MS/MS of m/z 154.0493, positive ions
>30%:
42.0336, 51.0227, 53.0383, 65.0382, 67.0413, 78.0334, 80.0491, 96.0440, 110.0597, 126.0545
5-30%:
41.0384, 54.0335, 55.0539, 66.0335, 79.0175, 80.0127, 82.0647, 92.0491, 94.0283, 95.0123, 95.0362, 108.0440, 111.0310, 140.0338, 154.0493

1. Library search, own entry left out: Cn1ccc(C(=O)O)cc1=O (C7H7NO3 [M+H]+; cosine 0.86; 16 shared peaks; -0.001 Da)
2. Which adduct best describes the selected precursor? [M+H]+
3. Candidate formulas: C5H9F2NS (-2.3 ppm), C7H7NO3 (-3.7 ppm)
4. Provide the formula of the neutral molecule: C7H7NO3
5. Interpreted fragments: 126.0545 C6H8NO2+; 110.0597 C6H8NO+; 108.0440 C6H6NO+; 96.0440 C5H6NO+; 94.0283 C5H4NO+; 80.0491 C5H6N+; 78.0334 C5H4N+; 67.0413 C4H5N+
6. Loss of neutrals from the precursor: CO (carbon monoxide) to 126.0545, CO2 (carbon dioxide) to 110.0597, CH2O2 (formic acid (or H2O + CO)) to 108.0440
7. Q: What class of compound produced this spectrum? Pyridines and derivatives / Pyridinecarboxylic acids and derivatives
8. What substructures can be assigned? carboxylic acid, pyridine
9. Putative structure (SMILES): Cn1cc(C(=O)O)ccc1=O
10. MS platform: Orbitrap ID-X
11. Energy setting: NCE 60%
